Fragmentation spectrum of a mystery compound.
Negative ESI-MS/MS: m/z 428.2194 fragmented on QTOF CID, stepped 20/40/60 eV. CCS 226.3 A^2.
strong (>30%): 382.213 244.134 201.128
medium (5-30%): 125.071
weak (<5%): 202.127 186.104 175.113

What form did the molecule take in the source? [M+HCOO]-. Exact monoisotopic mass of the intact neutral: 383.2209. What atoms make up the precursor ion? C23H30N3O5-. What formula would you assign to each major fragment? 382.213 C22H28N3O3-, 244.134 C15H18NO2-, 201.128 C14H17O-. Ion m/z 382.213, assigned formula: C22H28N3O3-. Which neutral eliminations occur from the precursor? CH2O2 (formic acid from the adduct) to 382.213. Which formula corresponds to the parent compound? C22H29N3O3. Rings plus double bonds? 10. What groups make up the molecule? amide, benzene ring. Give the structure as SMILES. c1cc2c(cc1C(C)C)C1(CCO2)CC1C(=O)NCCc1nc(C(C)C)no1.
